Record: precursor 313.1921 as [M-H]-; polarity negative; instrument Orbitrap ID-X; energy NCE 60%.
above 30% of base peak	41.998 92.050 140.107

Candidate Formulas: C19H26N2O2 (-0.2 ppm), C9H24F2N8O2 (+1.1 ppm), C16H30ClF3 (+1.8 ppm), C12H26N8S (-2.3 ppm); 11 CHNOPSFCl formulas within 5 ppm
Formula: C19H26N2O2
Fragments: 140.107 C8H14NO-; 92.050 C6H6N-; 41.998 CNO-
Rdbe: 8
Groups: amide; lactam; benzene ring
Smiles: O=C(CC1CCCCC1)NCC1CC(=O)N(c2ccccc2)C1
